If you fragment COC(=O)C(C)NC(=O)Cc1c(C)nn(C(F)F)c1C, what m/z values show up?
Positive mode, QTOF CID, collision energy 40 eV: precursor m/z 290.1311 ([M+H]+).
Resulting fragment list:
# MZ	Relative intensity
98.041	2
109.077	69
119.057	3
137.072	3
139.067	5
159.074	100
167.062	2
187.068	9
230.110	4
CCS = 165.8
